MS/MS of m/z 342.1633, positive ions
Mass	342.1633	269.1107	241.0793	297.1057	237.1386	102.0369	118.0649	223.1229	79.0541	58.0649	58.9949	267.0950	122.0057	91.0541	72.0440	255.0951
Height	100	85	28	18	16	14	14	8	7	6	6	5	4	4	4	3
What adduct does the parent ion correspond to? [M+H]+. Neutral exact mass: 341.1562. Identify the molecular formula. C19H23N3OS. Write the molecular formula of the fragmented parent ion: C19H24N3OS+. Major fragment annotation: 297.1057 C17H17N2OS+; 269.1107 C16H17N2S+; 241.0793 C14H13N2S+; 223.1229 C15H15N2+; 118.0649 C8H8N+; 102.0369 C4H8NS+; 79.0541 C6H7+; 58.0649 C3H8N+. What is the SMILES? Cc1cccc(-c2nc3c(c(SCC(=O)N(C)C)n2)CCCC3)c1. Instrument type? Orbitrap ID-X, MSn scans merged into one pseudo-MS2. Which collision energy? NCE 20/40/45/60 merged.
